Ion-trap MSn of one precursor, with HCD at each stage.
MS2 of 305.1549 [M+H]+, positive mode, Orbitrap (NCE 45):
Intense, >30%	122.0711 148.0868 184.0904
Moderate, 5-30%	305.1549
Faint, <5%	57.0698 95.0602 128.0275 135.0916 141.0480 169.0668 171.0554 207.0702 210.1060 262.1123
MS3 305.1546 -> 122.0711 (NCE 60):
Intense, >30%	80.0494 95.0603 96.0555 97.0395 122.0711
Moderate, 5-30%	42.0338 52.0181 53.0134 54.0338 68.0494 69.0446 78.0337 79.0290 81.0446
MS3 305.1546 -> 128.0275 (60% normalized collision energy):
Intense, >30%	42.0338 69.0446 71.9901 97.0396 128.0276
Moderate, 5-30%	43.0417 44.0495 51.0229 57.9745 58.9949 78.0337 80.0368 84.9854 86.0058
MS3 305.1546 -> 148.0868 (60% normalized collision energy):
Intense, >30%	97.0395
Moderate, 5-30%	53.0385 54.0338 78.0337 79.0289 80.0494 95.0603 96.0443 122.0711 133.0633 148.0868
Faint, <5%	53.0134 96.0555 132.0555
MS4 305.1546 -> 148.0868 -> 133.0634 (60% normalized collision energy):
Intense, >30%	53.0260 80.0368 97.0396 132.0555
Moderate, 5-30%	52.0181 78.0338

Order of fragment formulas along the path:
C14H21N6S+ -(C8H13N3S)-> C6H8N3+
C14H21N6S+ -(C10H15N3)-> C4H6N3S+
C14H21N6S+ -(C6H11N3S)-> C8H10N3+ -(CH3)-> C7H7N3+
Question: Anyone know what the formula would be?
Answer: C14H20N6S
Question: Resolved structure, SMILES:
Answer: CC(C)(C)c1nnc(N2CCN(c3ncccn3)CC2)s1
